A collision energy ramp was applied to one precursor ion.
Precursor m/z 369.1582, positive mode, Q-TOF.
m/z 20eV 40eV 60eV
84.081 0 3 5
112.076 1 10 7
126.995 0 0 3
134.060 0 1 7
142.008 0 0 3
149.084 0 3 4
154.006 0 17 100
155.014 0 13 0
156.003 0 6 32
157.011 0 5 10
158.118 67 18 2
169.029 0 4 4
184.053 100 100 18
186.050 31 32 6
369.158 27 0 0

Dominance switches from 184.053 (C9H11ClNO+) to 154.006 (C7H5ClNO+) across the collision energy range.
{"adduct": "[M+H]+", "fragments": "184.053 C9H11ClNO+, 158.118 C8H16NO2+, 154.006 C7H5ClNO+", "formula": "C18H25ClN2O4", "name": "ethyl 1-{2-[(5-chloro-2-methoxyphenyl)amino]propanoyl}piperidine-4-carboxylate", "smiles": "CCOC(=O)C1CCN(C(=O)C(C)Nc2cc(Cl)ccc2OC)CC1"}
